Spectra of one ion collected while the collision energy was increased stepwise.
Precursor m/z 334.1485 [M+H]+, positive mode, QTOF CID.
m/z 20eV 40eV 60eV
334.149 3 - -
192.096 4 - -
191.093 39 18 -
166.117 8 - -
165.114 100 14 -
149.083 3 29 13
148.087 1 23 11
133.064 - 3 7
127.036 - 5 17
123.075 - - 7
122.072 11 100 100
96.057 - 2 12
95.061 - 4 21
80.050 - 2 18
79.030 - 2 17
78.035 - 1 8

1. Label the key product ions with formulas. 191.093 C9H11N4O+; 149.083 C7H9N4+; 148.087 C8H10N3+; 127.036 C7H5F2+
2. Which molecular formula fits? C16H17F2N5O
3. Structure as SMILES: N1(c2ncccn2)CCN(C(=O)NCc2cc(F)ccc2F)CC1
4. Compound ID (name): N-[(2,5-difluorophenyl)methyl]-4-(pyrimidin-2-yl)piperazine-1-carboxamide
